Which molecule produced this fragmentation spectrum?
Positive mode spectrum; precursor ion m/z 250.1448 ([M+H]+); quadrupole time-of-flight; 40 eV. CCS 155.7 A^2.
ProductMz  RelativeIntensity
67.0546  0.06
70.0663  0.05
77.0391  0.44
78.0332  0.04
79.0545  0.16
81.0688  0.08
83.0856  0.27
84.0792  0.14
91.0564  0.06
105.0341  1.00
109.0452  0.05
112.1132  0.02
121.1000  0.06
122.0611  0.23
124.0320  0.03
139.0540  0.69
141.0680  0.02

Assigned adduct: [M+H]+. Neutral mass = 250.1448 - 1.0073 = 249.1375 Da.
The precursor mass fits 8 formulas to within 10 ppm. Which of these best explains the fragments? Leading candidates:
C7H19N7OS +1.4 ppm, 38%
C14H19NO3 +4.1 ppm, 67%
C12H16FN5 -5.8 ppm, 62%
C8H20N5O2P +8.3 ppm, 39%
Peak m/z 122.0611 is consistent with C7H8NO+, a subformula of C14H19NO3 but not of C12H16FN5.
The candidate C14H19NO3 wins on explained fragment intensity; error +4.1 ppm, RDBE 6.
Going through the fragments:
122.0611 C7H8NO+, loss of C7H12O2
105.0341 C7H5O+, loss of C7H15NO2; benzoyl
91.0564 C7H7+, loss of C7H13NO3
83.0856 C6H11+, loss of C8H9NO3
81.0688 C6H9+, loss of C8H11NO3
79.0545 C6H7+, loss of C8H13NO3
77.0391 C6H5+, loss of C8H15NO3; phenyl
70.0663 C4H8N+, loss of C10H12O3
67.0546 C5H7+, loss of C9H13NO3
Fragment-to-structure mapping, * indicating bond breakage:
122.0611 *NC(=O)c1ccccc1
105.0341 *C(=O)c1ccccc1
83.0856 *C(C)(C)C(*)(C)C
81.0688 *C(C)(C)C(*)(C)C
On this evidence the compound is 2,2,3-trimethyl-3-(phenylformamido)butanoic acid (C14H19NO3), SMILES CC(C)(NC(=O)c1ccccc1)C(C)(C)C(=O)O.
